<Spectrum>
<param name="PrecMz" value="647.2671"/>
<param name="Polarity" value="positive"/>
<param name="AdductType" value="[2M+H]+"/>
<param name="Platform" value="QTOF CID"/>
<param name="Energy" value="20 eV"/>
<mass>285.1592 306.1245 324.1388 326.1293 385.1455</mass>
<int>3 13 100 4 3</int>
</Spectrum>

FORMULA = C15H21N3O3S
